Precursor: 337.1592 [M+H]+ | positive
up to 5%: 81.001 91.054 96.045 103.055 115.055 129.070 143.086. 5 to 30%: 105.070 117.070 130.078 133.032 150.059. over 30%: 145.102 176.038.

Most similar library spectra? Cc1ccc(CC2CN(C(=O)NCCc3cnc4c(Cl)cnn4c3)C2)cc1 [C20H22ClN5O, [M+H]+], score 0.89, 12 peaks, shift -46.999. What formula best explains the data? C17H24N2O3S. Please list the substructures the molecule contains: sulfone; urea; benzene ring; pyrrolidine. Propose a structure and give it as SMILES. CC1CCC(NC(=O)N2CCC(S(C)(=O)=O)C2)c2ccccc21. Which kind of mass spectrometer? Bruker timsTOF Pro 2. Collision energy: 40 eV.
